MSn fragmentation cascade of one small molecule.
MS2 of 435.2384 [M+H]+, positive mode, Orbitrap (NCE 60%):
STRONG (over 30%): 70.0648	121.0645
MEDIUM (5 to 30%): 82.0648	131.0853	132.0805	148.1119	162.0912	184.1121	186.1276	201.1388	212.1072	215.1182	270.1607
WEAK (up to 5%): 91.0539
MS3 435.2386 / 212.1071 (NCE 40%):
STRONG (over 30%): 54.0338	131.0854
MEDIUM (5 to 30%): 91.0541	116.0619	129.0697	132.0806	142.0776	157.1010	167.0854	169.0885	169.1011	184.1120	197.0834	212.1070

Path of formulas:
C25H31N4O3+, minus C11H17N3O2 gives C14H14NO+
Formula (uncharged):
C25H30N4O3
Can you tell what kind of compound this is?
Carboxylic acids and derivatives
Best-matching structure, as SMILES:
COc1cccc(CNC(=O)CN2CCC3(CC2)N=C(c2ccc(C)c(C)c2)C(=O)N3)c1
